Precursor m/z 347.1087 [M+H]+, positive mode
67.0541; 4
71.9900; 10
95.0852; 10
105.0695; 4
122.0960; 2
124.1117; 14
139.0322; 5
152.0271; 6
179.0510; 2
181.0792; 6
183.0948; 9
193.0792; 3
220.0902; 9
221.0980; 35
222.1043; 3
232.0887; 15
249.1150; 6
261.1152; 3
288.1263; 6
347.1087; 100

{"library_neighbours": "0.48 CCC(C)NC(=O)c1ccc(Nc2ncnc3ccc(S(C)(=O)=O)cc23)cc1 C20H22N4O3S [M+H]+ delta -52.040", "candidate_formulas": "C16H21Cl2FN2O (-0.2 ppm), C13H24ClFO5S (-0.8 ppm), C17H19ClN4S (-1.4 ppm); 46 CHNOPSFCl formulas within 5 ppm", "formula": "C17H19ClN4S", "fragments": "232.0887 C14H15ClN+, 221.0980 C11H15N3S+, 124.1117 C8H14N+", "rdbe": "10", "smiles": "CC1CCC2(CC1)C(Nc1cccc(Cl)c1)=NC(=S)N2CC#N", "instrument": "Orbitrap ID-X, MSn scans merged into one pseudo-MS2", "collision_energy": "NCE 20/40/45/60 merged"}
